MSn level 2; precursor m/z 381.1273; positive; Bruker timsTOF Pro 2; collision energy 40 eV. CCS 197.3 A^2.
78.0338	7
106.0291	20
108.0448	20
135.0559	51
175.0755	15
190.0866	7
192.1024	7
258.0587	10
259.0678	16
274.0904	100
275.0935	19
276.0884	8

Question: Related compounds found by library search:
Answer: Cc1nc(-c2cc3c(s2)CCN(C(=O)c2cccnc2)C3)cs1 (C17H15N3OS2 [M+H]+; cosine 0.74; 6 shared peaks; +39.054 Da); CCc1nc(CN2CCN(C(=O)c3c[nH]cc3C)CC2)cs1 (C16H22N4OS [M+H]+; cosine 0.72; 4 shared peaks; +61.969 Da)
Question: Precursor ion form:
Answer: [M+H]+
Question: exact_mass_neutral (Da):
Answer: 380.1195
Question: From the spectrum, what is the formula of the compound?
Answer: C21H20N2O3S
Question: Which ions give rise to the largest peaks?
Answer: 274.0904 C15H16NO2S+, 259.0678 C14H13NO2S+, 135.0559 C7H7N2O+, 108.0448 C6H6NO+, 106.0291 C6H4NO+
Question: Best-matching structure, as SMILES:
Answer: C1(c2cccs2)c2cc(OC)c(OC)cc2CCN1C(=O)c1cccnc1
Question: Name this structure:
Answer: 6,7-dimethoxy-2-(pyridine-3-carbonyl)-1-(thiophen-2-yl)-1,2,3,4-tetrahydroisoquinoline
